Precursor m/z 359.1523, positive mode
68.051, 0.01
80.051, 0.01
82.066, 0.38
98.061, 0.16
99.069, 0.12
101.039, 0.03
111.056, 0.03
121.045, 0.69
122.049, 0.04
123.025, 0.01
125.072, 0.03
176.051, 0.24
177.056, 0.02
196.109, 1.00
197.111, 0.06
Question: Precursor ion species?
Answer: [M+H]+
Question: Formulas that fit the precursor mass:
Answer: C18H19FN4O3 (+2.5 ppm), C10H23FN6O5S (+4.3 ppm), C13H19F5N4O2 (+6.2 ppm), C12H28Cl2N6S (-6.4 ppm); 74 CHNOPSFCl formulas within 10 ppm
Question: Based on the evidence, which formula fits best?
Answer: C18H19FN4O3
Question: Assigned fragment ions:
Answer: 176.051 C10H7FNO+, 98.061 C5H8NO+, 82.066 C5H8N+
Question: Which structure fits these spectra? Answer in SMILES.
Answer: c1c(F)cccc1-c1cnc(CN2CC(O)C(Oc3cnn(C)c3)C2)o1
Question: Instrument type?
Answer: Bruker timsTOF Pro 2
Question: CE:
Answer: 40 eV
Question: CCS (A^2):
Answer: 192.9
